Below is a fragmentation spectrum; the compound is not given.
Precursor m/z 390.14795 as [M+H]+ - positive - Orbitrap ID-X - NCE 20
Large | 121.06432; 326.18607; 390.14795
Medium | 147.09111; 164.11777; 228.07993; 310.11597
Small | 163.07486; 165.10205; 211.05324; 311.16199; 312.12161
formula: C19H23N3O4S
smiles: COc1ccc(CCC(=O)Nc2cc3c(cc2C)N(C)S(=O)(=O)N3C)cc1
